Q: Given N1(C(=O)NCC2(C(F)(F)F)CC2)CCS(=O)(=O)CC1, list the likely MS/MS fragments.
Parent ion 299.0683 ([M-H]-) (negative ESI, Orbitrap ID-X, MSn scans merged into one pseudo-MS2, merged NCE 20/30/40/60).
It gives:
peak 41.9983 4 (CNO-)
peak 63.9623 100 (O2S-)
peak 64.9701 10 (HO2S-)
peak 134.0278 64 (C4H8NO2S-)
peak 180.0642 4 (C7H9F3NO-)
peak 181.0593 2 (C6H8F3N2O-)
peak 207.0749 5 (C8H10F3N2O-)
peak 299.0659 3
